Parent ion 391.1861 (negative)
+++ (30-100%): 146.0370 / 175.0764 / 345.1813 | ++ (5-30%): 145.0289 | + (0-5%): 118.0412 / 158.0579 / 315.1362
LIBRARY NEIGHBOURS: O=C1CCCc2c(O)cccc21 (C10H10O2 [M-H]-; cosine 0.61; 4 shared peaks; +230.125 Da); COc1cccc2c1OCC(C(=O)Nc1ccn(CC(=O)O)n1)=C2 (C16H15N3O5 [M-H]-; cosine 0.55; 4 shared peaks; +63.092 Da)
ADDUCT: [M+HCOO]-
NEUTRAL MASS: 346.1893
CANDIDATE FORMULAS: C12H23FN8O3 (+0.5 ppm), C19H26N2O4 (-3.9 ppm), C20H22N6 (-7.8 ppm), C18H31ClO4 (-9.2 ppm), C23H23FN2 (+9.7 ppm); 39 CHNOPSFCl formulas within 10 ppm
FORMULA: C19H26N2O4
SMILES: CCOc1ccc2c(c1)C=C(C(=O)NCC(C)N1CCOCC1)CO2
NAME: 6-ethoxy-N-[2-(morpholin-4-yl)propyl]-2H-chromene-3-carboxamide
INSTRUMENT: Bruker timsTOF Pro 2
COLLISION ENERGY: stepped 20/40/60 eV
CCS: 199.6
